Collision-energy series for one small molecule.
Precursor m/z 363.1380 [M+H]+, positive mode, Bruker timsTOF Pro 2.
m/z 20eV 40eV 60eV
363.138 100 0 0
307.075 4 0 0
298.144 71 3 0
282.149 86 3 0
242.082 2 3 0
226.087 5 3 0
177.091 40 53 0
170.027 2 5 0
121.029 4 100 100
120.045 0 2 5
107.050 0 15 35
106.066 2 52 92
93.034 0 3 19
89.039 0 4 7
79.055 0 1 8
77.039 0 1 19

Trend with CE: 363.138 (C18H23N2O4S+) dominant early, 121.029 (C7H5O2+) dominant late.
Note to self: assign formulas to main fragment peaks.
282.149 C18H20NO2+, 177.091 C11H13O2+, 121.029 C7H5O2+, 107.050 C7H7O+, 106.066 C7H8N+, 93.034 C6H5O+, 77.039 C6H5+
Empirical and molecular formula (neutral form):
C18H22N2O4S
Predicted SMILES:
CC(C)COc1ccc(C(=O)NCc2ccc(S(N)(=O)=O)cc2)cc1
